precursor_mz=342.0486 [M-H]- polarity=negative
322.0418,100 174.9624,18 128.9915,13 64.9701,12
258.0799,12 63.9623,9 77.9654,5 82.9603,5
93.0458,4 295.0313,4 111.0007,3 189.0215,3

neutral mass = 343.0558
formula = C14H15ClFN3O2S
name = 1-(5-chloro-2-fluorobenzenesulfonyl)-3-(1H-imidazol-2-yl)piperidine
smiles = O=S(=O)(c1cc(Cl)ccc1F)N1CCCC(c2ncc[nH]2)C1
instrument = Orbitrap ID-X, MSn scans merged into one pseudo-MS2
collision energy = NCE 15/20/40/60 merged
